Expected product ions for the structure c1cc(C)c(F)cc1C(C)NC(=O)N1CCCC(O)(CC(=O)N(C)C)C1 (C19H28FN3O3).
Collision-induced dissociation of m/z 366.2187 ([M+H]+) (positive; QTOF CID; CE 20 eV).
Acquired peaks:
[230.150, 4.3]
[213.124, 2.8]
[187.145, 100.0]
[169.134, 13.8]
[96.081, 2.2]
